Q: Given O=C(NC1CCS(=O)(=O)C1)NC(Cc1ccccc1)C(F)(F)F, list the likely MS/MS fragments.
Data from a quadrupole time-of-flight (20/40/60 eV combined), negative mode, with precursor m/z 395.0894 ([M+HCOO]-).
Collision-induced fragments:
116.051	3
117.001	8
128.051	15
134.028	4
168.063	100
211.069	60
231.075	29
329.078	83
349.084	66
